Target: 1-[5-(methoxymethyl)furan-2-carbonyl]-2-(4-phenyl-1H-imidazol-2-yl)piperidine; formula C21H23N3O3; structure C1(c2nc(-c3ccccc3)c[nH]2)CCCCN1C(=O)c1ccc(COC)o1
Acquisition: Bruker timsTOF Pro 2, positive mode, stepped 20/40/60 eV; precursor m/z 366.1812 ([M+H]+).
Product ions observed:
strong (>30%): 139.039 [C7H7O3+] 366.182 [C21H24N3O3+]
medium (5-30%): 111.044 [C6H7O2+] 183.092 [C12H11N2+] 209.108 [C14H13N2+] 211.123 [C14H15N2+] 254.129 [C15H16N3O+] 334.155 [C20H20N3O2+]
CCS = 193.4
